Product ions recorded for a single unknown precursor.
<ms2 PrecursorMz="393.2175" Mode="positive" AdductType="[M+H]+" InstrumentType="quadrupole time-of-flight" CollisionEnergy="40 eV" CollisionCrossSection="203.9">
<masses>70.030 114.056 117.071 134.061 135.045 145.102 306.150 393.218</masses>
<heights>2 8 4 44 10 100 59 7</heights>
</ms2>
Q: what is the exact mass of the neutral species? 392.2100
Formula, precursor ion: C24H29N2O3+
Which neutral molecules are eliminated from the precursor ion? C4H9NO (morpholine) to 306.150
Identify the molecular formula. C24H28N2O3
Elucidated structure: Cc1cc(C(=O)N2CCOCC2)ccc1NC(=O)C1(C)CCCc2ccccc21
